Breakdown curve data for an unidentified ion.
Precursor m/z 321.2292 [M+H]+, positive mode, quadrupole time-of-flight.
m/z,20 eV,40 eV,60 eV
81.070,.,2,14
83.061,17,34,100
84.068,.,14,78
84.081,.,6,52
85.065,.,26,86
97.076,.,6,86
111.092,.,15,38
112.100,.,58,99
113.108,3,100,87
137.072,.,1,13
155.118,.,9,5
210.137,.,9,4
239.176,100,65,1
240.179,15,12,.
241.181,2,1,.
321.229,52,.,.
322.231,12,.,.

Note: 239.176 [C13H23N2O2+] is the top peak at low CE, replaced by 83.061 [C4H7N2+] once the energy is high.
{"fragments": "239.176 C13H23N2O2+; 137.072 C7H9N2O+; 113.108 C6H13N2+; 112.100 C6H12N2+; 111.092 C6H11N2+; 97.076 C5H9N2+; 85.065 C5H9O+; 84.081 C5H10N+", "formula": "C17H28N4O2", "smiles": "CCN1CCN(C(=O)CC2CCCCO2)CC1c1nccn1C", "name": "1-[4-ethyl-3-(1-methyl-1H-imidazol-2-yl)piperazin-1-yl]-2-(oxan-2-yl)ethan-1-one"}
